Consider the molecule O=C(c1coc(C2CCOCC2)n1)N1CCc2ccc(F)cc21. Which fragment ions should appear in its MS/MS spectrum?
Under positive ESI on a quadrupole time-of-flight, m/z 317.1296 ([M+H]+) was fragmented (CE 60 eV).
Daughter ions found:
ms2 = [(77.0389, 67), (79.0544, 38), (80.0497, 35), (93.0578, 34), (94.0653, 100), (106.0657, 41), (122.0604, 79), (150.0551, 42)]
Ion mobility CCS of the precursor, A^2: 174.8
